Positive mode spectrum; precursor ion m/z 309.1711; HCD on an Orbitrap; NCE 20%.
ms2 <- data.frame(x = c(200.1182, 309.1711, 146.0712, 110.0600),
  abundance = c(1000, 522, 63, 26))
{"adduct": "[M+H]+", "neutral_mass": "308.1637", "candidate_formulas": "C18H20N4O (+0.4 ppm), C14H25FO6 (+1.0 ppm), C15H29FOS2 (-1.8 ppm), C18H28S2 (+1.9 ppm); 11 CHNOPSFCl formulas within 5 ppm", "formula": "C18H20N4O", "fragments": "200.1182 C12H14N3+; 146.0712 C8H8N3+", "smiles": "Cc1cc(OCC2CCCN(c3cccnc3C#N)C2)ccn1"}
